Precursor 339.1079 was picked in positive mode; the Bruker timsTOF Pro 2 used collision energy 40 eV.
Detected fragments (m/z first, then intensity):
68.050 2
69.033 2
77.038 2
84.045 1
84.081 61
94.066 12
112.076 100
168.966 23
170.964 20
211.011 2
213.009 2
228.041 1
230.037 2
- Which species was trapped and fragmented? [M+H]+
- From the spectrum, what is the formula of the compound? C16H23BrN2O
- Structural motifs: amide, secondary amine, benzene ring, piperidine, aryl bromide
- Candidate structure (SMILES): CC(C)(CNC(=O)C1CCNCC1)c1ccccc1Br
